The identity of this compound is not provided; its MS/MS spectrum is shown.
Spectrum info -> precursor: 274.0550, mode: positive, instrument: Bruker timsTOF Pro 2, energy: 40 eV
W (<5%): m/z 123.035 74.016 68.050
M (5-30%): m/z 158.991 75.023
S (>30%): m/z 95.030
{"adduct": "[M+H]+", "neutral_mass": "273.0471", "precursor_ion": "C11H13FNO4S+", "fragments": "158.991 C6H4FO2S+, 95.030 C6H4F+, 75.023 C6H3+", "formula": "C11H12FNO4S", "rdbe": "6", "groups": "carboxylic acid, sulfonamide, benzene ring, pyrrolidine, aryl fluoride", "smiles": "O=C(O)C1CCN(S(=O)(=O)c2cccc(F)c2)C1"}
